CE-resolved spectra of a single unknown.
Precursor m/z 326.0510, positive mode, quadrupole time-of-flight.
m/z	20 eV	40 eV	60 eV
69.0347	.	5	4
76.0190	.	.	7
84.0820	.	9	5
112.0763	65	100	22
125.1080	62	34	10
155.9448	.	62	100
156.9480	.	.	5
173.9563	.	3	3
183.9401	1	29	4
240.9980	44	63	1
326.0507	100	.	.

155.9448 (C5H3BrN+) becomes the base peak at high energy, while 326.0507 (C13H17BrN3O2+) holds that role at low energy.
Adduct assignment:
[M+H]+
List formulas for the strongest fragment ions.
240.9980 C9H10BrN2O+; 183.9401 C6H3BrNO+; 155.9448 C5H3BrN+; 125.1080 C7H13N2+; 112.0763 C6H10NO+
Give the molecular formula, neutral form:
C13H16BrN3O2
Output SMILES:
CN(CCN1CCCC1=O)C(=O)c1ncccc1Br
